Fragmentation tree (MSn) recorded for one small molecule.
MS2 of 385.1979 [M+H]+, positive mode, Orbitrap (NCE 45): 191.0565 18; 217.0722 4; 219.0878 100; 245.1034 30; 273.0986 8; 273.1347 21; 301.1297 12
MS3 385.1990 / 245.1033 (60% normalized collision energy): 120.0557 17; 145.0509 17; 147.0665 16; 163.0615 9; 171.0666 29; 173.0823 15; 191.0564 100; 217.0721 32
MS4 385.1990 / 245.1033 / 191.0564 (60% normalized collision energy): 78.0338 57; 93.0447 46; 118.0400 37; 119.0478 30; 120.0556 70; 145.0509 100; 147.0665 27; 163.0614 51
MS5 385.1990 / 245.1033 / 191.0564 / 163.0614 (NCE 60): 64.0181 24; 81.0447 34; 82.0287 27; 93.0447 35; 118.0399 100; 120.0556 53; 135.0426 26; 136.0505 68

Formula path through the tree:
C19H25N6O3+, minus C7H12N2O gives C12H13N4O2+, minus C4H6 gives C8H7N4O2+, minus CO gives C7H7N4O+
What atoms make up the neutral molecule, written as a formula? C19H24N6O3. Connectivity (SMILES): CCn1c(N2CCC(c3nc(C(C)C)no3)CC2)nc2cc(C(=O)O)cnc21.
